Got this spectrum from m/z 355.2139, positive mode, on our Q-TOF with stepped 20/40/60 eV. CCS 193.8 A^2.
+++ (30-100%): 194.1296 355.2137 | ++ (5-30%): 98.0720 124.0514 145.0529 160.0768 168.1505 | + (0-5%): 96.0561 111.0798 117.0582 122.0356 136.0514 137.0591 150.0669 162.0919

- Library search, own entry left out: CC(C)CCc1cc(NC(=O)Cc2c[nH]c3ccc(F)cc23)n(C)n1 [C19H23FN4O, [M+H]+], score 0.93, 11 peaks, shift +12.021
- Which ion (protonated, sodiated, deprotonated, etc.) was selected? [M+H]+
- Proposed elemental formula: C20H26N4O2
- Annotated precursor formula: C20H27N4O2+
- 2D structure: COc1ccc2[nH]cc(CC(=O)Nc3cc(CCC(C)C)nn3C)c2c1
